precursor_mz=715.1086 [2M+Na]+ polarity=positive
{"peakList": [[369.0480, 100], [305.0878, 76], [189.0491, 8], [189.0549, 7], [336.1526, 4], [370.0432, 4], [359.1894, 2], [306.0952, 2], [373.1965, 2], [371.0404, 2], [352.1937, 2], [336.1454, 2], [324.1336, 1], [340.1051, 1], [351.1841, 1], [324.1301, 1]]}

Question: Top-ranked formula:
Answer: C14H13F3N2O3S
Question: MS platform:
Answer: Bruker timsTOF Pro 2
Question: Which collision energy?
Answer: 40 eV
Question: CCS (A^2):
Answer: 244.8
